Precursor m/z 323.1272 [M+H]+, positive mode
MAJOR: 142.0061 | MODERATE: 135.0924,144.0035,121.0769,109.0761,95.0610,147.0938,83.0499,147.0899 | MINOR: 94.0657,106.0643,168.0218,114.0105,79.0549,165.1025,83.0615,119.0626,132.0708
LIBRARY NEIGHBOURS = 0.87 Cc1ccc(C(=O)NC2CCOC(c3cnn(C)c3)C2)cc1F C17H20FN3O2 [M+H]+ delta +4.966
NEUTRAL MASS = 322.1197
FORMULA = C15H19ClN4O2
SMILES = Cn1cc(C2CC(NC(=O)c3cc(Cl)cn3C)CCO2)cn1
INSTRUMENT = Bruker timsTOF Pro 2
COLLISION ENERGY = 40 eV
CCS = 185.4
